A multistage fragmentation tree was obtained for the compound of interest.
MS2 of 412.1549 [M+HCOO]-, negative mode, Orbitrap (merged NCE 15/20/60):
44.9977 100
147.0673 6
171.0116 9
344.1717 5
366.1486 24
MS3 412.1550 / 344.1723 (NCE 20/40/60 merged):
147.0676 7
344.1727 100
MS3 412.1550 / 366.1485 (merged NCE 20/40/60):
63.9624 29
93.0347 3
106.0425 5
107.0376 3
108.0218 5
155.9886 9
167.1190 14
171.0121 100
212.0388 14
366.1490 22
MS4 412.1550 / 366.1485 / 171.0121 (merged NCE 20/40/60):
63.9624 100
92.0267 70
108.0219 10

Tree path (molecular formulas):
C18H26N3O6S-, minus CH2O2 gives C17H24N3O4S-, minus C10H17N3O gives C7H7O3S-
1. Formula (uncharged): C17H25N3O4S
2. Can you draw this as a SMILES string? c1cc(OC)ccc1S(=O)(=O)N1CC(NC(=O)N2CCC(C)CC2)C1
